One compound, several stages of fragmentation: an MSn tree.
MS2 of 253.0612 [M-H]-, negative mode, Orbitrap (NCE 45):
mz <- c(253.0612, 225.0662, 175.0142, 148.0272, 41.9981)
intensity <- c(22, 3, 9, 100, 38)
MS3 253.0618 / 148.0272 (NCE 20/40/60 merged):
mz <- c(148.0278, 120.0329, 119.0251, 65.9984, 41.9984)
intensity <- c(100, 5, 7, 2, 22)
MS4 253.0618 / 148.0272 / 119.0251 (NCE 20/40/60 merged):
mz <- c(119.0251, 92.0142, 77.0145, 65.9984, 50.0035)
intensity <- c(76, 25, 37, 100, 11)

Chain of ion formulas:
C14H9N2O3-, minus C7H5O gives C7H4N2O2-, minus CHO gives C6H3N2O-
FORMULA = C14H10N2O3
SMILES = O=C(Nc1ccc2oc(=O)[nH]c2c1)c1ccccc1
